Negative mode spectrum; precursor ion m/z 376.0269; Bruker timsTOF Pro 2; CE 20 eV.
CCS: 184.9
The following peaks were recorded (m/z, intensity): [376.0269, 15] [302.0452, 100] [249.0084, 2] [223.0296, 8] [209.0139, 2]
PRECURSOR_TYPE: [M-H]-
Deduce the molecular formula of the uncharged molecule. C15H12ClN5O3S
Structure, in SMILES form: Cc1nc2c(=O)[nH]c(SCC(=O)Nc3ccc(Cl)cc3)nc2nc1O
